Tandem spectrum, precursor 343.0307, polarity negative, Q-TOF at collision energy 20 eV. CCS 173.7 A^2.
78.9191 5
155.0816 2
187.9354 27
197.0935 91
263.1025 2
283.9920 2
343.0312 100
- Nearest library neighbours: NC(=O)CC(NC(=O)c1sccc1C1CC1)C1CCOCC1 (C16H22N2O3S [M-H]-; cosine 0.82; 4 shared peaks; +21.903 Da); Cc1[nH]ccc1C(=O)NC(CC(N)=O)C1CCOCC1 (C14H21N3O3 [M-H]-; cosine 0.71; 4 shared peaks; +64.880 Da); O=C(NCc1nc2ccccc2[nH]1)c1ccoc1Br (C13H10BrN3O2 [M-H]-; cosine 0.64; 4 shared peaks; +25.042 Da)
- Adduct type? [M-H]-
- Neutral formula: C13H17BrN2O4
- Precursor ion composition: C13H16BrN2O4-
- Single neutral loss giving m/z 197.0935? C4H3BrO
- Substructures: amide, furan, aryl bromide
- Deduced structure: NC(=O)CC(NC(=O)c1ccc(Br)o1)C1CCOCC1
